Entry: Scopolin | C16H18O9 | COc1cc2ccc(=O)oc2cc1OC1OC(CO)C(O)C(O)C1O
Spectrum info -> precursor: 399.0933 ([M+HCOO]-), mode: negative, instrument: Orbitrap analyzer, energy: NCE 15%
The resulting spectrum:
strong (>30%): 191.0346
medium (5-30%): 44.9977
